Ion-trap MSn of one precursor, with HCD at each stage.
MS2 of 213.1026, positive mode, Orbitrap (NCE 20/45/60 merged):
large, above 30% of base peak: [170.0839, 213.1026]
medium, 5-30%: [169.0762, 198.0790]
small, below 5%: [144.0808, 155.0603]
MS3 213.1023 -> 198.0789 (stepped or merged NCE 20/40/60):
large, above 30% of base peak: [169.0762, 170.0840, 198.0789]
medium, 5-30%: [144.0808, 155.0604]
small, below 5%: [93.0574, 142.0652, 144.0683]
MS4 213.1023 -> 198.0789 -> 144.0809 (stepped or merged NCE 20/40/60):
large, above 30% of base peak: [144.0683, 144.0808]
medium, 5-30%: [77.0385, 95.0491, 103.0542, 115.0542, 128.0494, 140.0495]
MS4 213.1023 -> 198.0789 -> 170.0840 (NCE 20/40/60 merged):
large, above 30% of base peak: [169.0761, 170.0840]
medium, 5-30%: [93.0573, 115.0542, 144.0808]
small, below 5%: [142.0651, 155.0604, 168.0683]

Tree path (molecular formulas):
C13H13N2O+ -(CH3)-> C12H10N2O+ -(CO)-> C11H10N2+
What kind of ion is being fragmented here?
[M+H]+
Give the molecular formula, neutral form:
C13H12N2O
Chemical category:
Alkaloids and derivatives > Harmala alkaloids
Proposed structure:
COc1ccc2c(c1)[nH]c1c(C)nccc12
Identify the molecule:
Harmine
